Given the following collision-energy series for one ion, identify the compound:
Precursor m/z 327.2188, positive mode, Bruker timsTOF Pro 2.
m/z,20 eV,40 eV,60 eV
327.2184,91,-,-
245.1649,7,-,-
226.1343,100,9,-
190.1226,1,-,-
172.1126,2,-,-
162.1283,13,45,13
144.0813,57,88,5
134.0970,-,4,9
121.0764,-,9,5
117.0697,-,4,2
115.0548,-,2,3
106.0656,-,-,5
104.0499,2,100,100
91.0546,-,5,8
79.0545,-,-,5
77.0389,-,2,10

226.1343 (C14H16N3+) rules the low-energy spectrum, and 104.0499 (C7H6N+) rules the high-energy one.
{"adduct": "[M+H]+", "fragments": "226.1343 C14H16N3+, 162.1283 C11H16N+, 144.0813 C10H10N+, 104.0499 C7H6N+", "formula": "C19H26N4O", "smiles": "CCN(CC)C(=O)C(c1ccccc1)N1CC(n2cc(C)cn2)C1"}
